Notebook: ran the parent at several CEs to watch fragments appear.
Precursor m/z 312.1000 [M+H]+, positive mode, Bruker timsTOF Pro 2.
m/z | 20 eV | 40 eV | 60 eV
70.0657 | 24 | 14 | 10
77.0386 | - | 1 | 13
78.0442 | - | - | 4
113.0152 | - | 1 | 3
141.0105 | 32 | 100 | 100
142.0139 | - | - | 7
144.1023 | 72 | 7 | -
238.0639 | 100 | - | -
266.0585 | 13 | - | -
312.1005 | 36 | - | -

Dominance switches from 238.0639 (C12H13ClNO2+) to 141.0105 (C7H6ClO+) across the collision energy range.
Q: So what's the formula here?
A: C15H18ClNO4
Q: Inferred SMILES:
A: CCOC(=O)C1CCCN1C(=O)Cc1ccc(O)cc1Cl
